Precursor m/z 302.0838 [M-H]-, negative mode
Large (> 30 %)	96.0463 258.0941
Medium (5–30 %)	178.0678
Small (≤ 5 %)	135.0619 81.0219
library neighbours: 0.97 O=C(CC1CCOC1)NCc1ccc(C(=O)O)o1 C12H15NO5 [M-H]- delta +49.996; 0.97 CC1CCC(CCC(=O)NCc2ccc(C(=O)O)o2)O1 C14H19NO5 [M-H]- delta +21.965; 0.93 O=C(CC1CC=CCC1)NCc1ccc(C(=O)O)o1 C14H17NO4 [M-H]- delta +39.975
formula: C16H14FNO4
fragments: 258.0941 C15H13FNO2-, 178.0678 C10H9FNO-
smiles: O=C(O)c1ccc(CNC(=O)C2CCc3cc(F)ccc32)o1
instrument: Bruker timsTOF Pro 2
collision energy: 20/40/60 eV combined
ccs: 171.5
